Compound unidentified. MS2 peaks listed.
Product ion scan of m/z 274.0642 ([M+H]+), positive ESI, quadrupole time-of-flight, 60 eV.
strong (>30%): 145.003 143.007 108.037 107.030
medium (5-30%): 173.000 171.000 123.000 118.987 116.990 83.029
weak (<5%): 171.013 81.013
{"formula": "C12H13ClFNO3", "smiles": "CCOC(=O)CNC(=O)c1cc(C)c(F)cc1Cl"}
